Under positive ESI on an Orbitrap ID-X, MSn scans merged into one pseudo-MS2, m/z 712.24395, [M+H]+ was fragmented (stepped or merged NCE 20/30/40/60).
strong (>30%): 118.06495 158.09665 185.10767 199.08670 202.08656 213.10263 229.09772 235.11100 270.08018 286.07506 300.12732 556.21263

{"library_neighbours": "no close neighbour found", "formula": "C39H39Cl2N5O4", "fragments": "286.07506 C15H13ClN3O+; 213.10263 C13H13N2O+; 199.08670 C12H11N2O+; 185.10767 C12H13N2+; 118.06495 C8H8N+", "class": "Indolecarboxylic acids and derivatives", "smiles": "Cc1cc(OCCCc2c3n(c4c(-c5c(C)nn(C)c5C)c(Cl)ccc24)C(C)CN(c2cn(C)c4ccc(C(=O)O)cc24)C3=O)cc(C)c1Cl"}
